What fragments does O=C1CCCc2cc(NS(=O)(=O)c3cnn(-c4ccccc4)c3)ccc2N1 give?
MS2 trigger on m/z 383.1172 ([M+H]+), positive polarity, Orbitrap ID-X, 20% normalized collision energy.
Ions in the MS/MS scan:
132.080 : 7 [C9H10N+],
147.091 : 6 [C9H11N2+],
175.086 : 27 [C10H11N2O+],
176.094 : 42 [C10H12N2O+],
209.038 : 9 [C9H9N2O2S+],
342.089 : 4,
383.117 : 100 [C19H19N4O3S+]
